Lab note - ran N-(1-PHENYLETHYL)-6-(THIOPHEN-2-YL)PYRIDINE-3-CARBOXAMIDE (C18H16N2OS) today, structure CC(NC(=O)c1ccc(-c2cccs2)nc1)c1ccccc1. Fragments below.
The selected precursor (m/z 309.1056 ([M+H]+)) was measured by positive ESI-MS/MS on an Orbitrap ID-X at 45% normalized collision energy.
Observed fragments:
* <162.0371, 6>
* <178.0321, 6>
* <190.0320, 8>
* <205.0429, 100>
* <309.1054, 7>
